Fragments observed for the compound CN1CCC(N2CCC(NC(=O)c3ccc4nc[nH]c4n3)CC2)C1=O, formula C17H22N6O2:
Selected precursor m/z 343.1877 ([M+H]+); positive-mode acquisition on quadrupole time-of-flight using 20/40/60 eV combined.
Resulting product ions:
343.1882(100)
127.0872(50)
181.1342(35)
110.0969(21)
99.0921(18)
118.0403(11)
272.1510(9)
146.0354(7)
145.0514(6)
215.0933(5)
98.0604(4)
82.0652(4)
CCS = 185.0
